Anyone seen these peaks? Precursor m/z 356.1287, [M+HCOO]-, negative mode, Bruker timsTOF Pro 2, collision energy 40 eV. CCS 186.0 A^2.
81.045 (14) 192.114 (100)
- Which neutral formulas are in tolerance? C14H21N3O3S (+0.4 ppm), C11H20ClF2N5O (-6.3 ppm), C10H21N3O8 (-7.6 ppm); 34 CHNOPSFCl formulas within 10 ppm
- Determine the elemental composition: C14H21N3O3S
- Annotated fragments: 192.114 C10H14N3O-; 81.045 C4H5N2-
- double_bond_equivalents: 6
- Propose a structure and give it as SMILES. Cc1c(C(=O)NC2CCCC2)cnn1C1CCS(=O)(=O)C1
- Which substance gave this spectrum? N-cyclopentyl-1-(1,1-dioxo-1lambda6-thiolan-3-yl)-5-methyl-1H-pyrazole-4-carboxamide
